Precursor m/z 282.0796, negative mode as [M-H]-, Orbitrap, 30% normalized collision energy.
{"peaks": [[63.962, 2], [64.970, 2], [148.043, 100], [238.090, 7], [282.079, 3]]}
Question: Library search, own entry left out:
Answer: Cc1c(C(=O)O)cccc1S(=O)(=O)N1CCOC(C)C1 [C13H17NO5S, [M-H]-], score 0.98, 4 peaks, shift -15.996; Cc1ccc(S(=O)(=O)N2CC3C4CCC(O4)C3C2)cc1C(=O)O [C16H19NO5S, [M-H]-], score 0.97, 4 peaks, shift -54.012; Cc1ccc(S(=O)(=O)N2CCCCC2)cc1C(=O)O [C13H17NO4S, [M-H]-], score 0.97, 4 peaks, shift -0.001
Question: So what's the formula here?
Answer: C13H17NO4S
Question: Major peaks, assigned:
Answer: 238.090 C12H16NO2S-, 148.043 C5H10NO2S-
Question: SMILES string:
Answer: Cc1ccc(C(=O)O)cc1S(=O)(=O)N1CCCCC1
